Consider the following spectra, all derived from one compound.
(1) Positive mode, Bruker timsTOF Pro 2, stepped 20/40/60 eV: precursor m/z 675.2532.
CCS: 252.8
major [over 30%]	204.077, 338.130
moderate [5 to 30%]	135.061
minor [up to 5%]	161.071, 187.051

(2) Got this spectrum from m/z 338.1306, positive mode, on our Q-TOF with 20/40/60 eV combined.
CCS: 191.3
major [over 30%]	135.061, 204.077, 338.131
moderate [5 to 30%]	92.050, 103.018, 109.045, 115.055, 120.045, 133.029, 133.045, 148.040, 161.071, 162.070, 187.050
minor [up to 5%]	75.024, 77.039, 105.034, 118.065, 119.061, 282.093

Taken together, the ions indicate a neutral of 337.1230 from 675.2532 as [2M+H]+, 337.1233 from 338.1306 as [M+H]+.
Formula: C19H16FN3O2
Fragments: from the [M+H]+ precursor, 204.077 C10H10N3O2+, 161.071 C9H9N2O+, 135.061 C9H8F+, 133.045 C9H6F+, 115.055 C9H7+
Smiles: Cc1nnc(-c2cccc(C(=O)NC3CCc4ccc(F)cc43)c2)o1
